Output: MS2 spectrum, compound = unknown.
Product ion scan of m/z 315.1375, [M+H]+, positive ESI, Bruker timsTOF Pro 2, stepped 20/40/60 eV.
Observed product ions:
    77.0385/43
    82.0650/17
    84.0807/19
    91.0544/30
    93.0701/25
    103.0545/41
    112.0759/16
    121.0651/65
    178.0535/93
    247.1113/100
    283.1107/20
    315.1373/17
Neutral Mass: 314.1300
Precursor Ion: C14H23N2O4S+
Fragments: 247.1113 C10H19N2O3S+, 178.0535 C6H12NO3S+, 121.0651 C8H9O+
Diagnostic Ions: 84.0807 = tetrahydropyridinium (piperidine type)
Formula: C14H22N2O4S
Rdbe: 5
Groups: methoxy, sulfonamide, piperidine, pyrrolidine, furan
Smiles: COC1CCCN(S(=O)(=O)N2CCCC2c2ccco2)C1
